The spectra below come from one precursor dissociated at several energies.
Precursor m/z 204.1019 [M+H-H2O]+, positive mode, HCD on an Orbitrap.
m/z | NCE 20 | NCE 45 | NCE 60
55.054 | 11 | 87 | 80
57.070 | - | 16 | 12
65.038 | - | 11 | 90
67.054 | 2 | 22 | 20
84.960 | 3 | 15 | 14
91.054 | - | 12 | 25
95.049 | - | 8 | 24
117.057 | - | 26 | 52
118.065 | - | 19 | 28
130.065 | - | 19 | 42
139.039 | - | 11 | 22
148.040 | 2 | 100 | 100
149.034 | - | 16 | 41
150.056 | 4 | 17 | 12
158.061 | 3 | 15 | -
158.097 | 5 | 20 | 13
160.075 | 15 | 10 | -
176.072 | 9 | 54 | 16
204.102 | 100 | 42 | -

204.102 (C12H14NO2+) dominates at low energy and 148.040 (C8H6NO2+) at high energy.
What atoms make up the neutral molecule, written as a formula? C12H15NO3
Canonical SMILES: O=C(O)c1ccc(N2CCC(O)CC2)cc1
Compound: 4-(4-hydroxypiperidin-1-yl)benzoic acid
